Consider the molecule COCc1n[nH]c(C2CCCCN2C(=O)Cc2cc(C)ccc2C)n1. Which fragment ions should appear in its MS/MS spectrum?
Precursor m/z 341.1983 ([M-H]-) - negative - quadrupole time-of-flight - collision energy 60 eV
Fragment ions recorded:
195.1245 : 100.0 <C9H15N4O-> / 164.1069 : 49.2 <C10H14NO-> / 163.0987 : 16.6 <C8H11N4-> / 193.1080 : 9.7 <C9H13N4O-> / 112.0504 : 4.4 <C4H6N3O-> / 135.0910 : 3.9 <C8H11N2-> / 138.0670 : 3.0 <C6H8N3O-> / 108.0572 : 2.6 <C5H6N3->
